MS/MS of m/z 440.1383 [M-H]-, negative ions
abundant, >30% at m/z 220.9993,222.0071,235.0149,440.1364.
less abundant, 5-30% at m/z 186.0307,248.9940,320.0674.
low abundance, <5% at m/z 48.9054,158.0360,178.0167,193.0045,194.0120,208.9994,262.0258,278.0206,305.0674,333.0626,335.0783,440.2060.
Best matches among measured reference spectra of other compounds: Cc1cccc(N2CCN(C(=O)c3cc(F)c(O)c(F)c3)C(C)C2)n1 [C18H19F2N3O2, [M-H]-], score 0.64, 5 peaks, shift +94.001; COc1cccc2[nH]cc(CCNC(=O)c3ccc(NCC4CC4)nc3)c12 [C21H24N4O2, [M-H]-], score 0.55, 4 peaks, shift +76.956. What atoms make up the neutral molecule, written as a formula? C23H24ClN3O4. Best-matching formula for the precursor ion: C23H23ClN3O4-. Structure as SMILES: Cc1c(CC(=O)N2CCN(CCc3ccccn3)CC2)c(=O)oc2cc(O)c(Cl)cc12. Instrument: Orbitrap ID-X. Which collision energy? stepped or merged NCE 20/60.
